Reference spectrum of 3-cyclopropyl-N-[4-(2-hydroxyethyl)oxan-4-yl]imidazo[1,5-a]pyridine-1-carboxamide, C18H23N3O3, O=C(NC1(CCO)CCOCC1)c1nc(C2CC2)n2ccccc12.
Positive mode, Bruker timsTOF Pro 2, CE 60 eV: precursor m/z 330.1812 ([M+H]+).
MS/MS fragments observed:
157.076   100;
105.045   74;
185.072   70;
156.069   53;
130.066   33;
90.034   28;
119.037   24;
78.034   22;
155.061   15;
77.039   13;
79.054   9;
81.070   9;
142.053   8;
91.055   7;
117.057   6;
92.050   4;
103.055   3;
104.050   2
Ion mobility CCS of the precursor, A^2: 178.8
